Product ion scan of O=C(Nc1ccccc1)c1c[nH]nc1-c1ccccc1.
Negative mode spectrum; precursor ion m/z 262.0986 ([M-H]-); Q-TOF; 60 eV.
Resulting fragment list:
strong (>30%): 92.051
medium (5-30%): 115.056 143.061
weak (<5%): 114.048
Collision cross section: 163.1
